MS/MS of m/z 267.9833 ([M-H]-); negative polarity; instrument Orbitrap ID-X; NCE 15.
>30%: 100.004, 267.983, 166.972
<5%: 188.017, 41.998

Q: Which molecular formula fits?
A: C11H8ClNO3S
Q: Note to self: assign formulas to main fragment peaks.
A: 188.017 C10H6NOS-; 166.972 C8H4ClS-; 100.004 C3H2NO3-
Q: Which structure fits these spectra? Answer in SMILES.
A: O=C(O)CNC(=O)c1sc2ccccc2c1Cl
